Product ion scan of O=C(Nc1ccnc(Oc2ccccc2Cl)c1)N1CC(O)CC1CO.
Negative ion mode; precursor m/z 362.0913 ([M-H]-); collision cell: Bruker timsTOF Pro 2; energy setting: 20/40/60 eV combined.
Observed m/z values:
strong (>30%): 219.0334 362.0921
medium (5-30%): 126.9952
